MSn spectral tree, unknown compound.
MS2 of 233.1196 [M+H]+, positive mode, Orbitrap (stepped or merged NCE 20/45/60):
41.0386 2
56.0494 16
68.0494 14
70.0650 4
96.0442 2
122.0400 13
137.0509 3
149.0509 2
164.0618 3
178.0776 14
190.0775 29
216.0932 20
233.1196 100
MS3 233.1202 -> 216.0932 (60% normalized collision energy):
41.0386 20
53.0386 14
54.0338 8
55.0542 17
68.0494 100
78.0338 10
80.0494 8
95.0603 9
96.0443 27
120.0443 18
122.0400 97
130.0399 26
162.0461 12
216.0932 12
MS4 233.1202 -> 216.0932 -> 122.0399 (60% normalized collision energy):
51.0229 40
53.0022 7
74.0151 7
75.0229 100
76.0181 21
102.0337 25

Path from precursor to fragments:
C12H14FN4+ -(H3N)-> C12H11FN3+
{"formula": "C12H13FN4", "smiles": "NC1CCc2nnc(-c3ccccc3F)n2C1"}
